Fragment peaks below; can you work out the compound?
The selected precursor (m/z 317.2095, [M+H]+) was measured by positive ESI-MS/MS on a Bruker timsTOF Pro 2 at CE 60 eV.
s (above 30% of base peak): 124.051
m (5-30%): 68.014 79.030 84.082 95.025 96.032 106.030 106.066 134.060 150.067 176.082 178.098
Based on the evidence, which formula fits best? C16H24N6O. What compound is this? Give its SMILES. N1(c2cc(OCC)ncn2)CCC(n2cc(N(C)C)cn2)CC1.
